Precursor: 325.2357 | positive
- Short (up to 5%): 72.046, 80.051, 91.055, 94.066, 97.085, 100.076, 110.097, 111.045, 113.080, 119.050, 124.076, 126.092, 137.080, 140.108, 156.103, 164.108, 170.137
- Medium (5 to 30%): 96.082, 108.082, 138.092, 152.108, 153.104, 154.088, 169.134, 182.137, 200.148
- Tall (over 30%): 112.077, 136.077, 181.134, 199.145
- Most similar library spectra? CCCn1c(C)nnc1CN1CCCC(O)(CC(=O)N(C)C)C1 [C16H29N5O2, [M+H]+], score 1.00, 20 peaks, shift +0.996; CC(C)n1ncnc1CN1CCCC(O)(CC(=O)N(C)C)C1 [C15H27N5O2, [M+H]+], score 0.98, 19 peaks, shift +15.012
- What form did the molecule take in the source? [M+H]+
- Formula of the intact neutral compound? C15H28N6O2
- Loss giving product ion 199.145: C5H10N4
- Structural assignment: C1CN(Cc2nnnn2C(C)(C)C)CC(O)(CC(=O)N(C)C)C1
- Instrument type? Bruker timsTOF Pro 2
- Collision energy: 40 eV
- CCS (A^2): 179.1
